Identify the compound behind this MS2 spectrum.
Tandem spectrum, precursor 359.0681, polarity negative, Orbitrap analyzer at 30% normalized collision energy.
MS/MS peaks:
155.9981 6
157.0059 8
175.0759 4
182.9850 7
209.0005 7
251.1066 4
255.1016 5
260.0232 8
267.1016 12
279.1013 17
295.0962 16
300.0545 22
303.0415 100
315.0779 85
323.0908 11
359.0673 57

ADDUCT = [M-H]-
NEUTRAL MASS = 360.0765
PRECURSOR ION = C19H16ClO5-
FRAGMENTS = 323.0908 C19H15O5-; 315.0779 C18H16ClO3-; 303.0415 C16H12ClO4-; 300.0545 C17H13ClO3-; 295.0962 C18H15O4-; 279.1013 C18H15O3-; 267.1016 C17H15O3-; 157.0059 C7H6ClO2-
NEUTRAL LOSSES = ClH (hydrogen chloride) to 323.0908; CO2 (carbon dioxide) to 315.0779
FORMULA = C19H17ClO5
RDBE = 11
CLASS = Depsides and depsidones
NP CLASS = Polyketides / Aromatic polyketides
GROUPS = lactone, phenol, benzene ring, aryl chloride
NAME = 2-Chlorounguinol
SMILES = c1c(O)c(C)c2c(c1C(C)=CC)Oc1cc(O)c(Cl)c(C)c1C(=O)O2
MAIN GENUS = Aspergillus
